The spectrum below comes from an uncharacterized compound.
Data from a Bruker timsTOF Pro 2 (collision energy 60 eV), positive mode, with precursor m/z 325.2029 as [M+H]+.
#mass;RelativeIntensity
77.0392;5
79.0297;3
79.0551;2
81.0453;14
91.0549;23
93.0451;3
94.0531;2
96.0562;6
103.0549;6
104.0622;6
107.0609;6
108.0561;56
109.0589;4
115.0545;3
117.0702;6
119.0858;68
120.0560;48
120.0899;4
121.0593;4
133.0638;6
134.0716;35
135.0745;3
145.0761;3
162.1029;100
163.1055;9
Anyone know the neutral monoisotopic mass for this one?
324.1950
Which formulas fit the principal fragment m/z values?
162.1029 C9H12N3+, 134.0716 C7H8N3+, 120.0560 C6H6N3+, 119.0858 C9H11+, 108.0561 C5H6N3+
State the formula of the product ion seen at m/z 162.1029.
C9H12N3+
Which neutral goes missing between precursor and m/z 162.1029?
C10H13NO
Top-ranked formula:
C19H24N4O
Molecular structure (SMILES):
Cc1ccc(C)c(CC(=O)NCC2CCCN2c2cccnn2)c1
